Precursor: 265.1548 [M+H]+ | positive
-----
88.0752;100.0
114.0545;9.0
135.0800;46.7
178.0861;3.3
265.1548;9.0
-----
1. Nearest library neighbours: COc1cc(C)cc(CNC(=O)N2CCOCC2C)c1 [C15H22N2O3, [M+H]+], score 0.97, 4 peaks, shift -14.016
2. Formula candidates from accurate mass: C14H20N2O3 (+0.5 ppm), C9H21ClN6O (+3.7 ppm), C11H21FN2O4 (-3.8 ppm), C8H21N6O2P (+4.4 ppm); 6 CHNOPSFCl formulas within 5 ppm
3. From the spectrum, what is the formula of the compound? C14H20N2O3
4. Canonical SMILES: COc1cc(C)cc(CNC(=O)N2CCOCC2)c1
5. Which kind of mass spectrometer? Orbitrap ID-X
6. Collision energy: NCE 20
